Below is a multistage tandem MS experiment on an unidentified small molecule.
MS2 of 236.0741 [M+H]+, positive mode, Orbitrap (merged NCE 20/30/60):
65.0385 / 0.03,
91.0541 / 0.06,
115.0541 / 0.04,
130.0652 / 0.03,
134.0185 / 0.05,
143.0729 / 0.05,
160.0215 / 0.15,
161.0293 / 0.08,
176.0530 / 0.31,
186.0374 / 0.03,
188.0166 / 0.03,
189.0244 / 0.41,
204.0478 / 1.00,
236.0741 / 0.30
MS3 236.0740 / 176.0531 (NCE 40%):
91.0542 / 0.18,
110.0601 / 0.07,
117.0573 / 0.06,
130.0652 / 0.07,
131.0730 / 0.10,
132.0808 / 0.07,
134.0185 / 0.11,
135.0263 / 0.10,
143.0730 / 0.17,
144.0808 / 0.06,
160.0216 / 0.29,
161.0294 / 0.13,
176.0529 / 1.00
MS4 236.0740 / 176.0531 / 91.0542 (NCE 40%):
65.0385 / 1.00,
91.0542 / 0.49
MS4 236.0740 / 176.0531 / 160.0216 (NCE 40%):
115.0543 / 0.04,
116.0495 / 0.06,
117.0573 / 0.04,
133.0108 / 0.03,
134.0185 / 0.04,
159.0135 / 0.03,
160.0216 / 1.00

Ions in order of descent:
C12H14NO2S+, minus C2H4O2 gives C10H10NS+, minus CH4 gives C9H6NS+
formula: C12H13NO2S
smiles: c1(-n2c(C)ccc2C)ccsc1C(=O)OC
